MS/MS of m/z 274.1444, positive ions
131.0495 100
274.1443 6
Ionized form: [M+H]+. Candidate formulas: C9H19N7OS (-0.2 ppm), C7H21FN5O3P (+1.9 ppm), C16H19NO3 (+2.3 ppm), C14H21F2NS (+3.1 ppm), C9H16FN7O2 (+8.0 ppm); 13 CHNOPSFCl formulas within 10 ppm. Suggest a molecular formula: C16H19NO3. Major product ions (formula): 131.0495 C9H7O+. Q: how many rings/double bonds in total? 8. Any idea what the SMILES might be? CC1CC(C(=O)O)CCN1Cc1cc2ccccc2o1. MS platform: Bruker timsTOF Pro 2. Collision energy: 20 eV. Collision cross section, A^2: 164.1.
